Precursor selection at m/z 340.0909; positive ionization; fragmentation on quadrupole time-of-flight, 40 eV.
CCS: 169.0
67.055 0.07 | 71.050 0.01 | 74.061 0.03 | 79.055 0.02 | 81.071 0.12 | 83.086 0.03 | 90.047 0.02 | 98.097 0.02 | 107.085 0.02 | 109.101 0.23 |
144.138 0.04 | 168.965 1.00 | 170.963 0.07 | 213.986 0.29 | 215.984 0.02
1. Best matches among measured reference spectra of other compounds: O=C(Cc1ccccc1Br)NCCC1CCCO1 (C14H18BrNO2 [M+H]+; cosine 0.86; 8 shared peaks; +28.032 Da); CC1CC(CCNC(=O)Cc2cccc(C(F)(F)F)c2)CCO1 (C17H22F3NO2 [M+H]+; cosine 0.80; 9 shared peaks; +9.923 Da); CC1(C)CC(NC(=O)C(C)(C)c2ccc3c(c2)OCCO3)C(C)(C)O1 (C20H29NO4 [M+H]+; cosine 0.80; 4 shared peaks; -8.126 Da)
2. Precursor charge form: [M+H]+
3. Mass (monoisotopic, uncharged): 339.0834
4. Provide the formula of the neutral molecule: C16H22BrNO2
5. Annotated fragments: 213.986 C8H9BrNO+, 168.965 C7H6Br+, 109.101 C8H13+
6. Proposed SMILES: CC(C)C1CC(NC(=O)Cc2ccccc2Br)CCO1
